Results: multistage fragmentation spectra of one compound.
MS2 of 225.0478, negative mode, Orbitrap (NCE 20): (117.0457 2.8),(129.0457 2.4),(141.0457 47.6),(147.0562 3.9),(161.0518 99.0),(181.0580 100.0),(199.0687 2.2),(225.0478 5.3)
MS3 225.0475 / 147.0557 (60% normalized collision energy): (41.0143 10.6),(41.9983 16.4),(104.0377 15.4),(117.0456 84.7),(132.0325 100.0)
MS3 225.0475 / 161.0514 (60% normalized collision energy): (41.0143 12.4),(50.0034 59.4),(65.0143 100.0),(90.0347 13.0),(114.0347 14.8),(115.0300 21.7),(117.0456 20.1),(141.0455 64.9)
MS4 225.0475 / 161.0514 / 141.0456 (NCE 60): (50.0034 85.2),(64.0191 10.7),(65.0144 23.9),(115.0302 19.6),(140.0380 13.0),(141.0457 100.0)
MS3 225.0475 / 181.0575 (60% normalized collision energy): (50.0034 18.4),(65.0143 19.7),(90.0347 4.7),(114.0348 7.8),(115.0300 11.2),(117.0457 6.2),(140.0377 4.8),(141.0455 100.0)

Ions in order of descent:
C10H7F2N2O2-, minus CHFO2 gives C9H6FN2-, minus FH gives C9H5N2-
C10H7F2N2O2-, minus CO2 gives C9H7F2N2-
Question: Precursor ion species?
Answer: [M-H]-
Question: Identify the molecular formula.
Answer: C10H8F2N2O2
Question: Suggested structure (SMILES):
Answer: Cn1c(C(F)(F)C(=O)O)nc2ccccc21
